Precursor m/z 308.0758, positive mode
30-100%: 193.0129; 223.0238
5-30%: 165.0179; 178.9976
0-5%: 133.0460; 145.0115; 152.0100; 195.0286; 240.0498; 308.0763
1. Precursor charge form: [M+H]+
2. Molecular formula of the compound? C15H14FNO3S
3. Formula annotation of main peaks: 223.0238 C11H8FO2S+; 193.0129 C10H6FOS+; 165.0179 C9H6FS+
4. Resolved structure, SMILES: COC(=O)c1sc2cccc(F)c2c1CNC(=O)C1CC1
5. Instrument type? Bruker timsTOF Pro 2
6. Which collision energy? 20/40/60 eV combined
7. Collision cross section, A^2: 163.7
